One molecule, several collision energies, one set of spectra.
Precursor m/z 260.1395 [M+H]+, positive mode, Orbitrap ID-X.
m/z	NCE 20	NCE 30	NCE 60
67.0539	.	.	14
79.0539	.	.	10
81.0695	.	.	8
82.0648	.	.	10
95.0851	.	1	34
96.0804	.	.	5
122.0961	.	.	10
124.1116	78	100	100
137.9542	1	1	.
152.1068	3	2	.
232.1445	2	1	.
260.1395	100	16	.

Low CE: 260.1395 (C14H18N3O2+) most intense. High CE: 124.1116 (C8H14N+) most intense.
Annotate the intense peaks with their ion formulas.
124.1116 C8H14N+; 95.0851 C7H11+; 67.0539 C5H7+
Suggest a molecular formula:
C14H17N3O2
Molecular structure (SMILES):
c1cc(-c2noc(C34CCCCC3NCC4)n2)co1
